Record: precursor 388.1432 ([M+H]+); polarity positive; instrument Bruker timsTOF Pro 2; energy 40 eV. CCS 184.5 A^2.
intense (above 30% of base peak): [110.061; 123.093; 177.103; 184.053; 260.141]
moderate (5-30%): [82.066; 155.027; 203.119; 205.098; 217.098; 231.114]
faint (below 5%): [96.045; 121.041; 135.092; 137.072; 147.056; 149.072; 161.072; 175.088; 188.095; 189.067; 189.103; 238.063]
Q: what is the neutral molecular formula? C20H22ClN3O3. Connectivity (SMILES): CCN(C(=O)C1CC(=O)N(CCOc2ccccc2Cl)C1)c1cccnc1.
